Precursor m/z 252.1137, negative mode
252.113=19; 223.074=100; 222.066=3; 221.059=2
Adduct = [M-H]-
Formula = C15H15N3O
Precursor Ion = C15H14N3O-
Fragments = 223.074 C13H9N3O-
Class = Benzoquinolines
Name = Ethacridine
Smiles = CCOc1ccc2nc3cc(N)ccc3c(N)c2c1
Instrument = Orbitrap ID-X, MSn scans merged into one pseudo-MS2
Collision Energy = NCE 15/20/40/60 merged
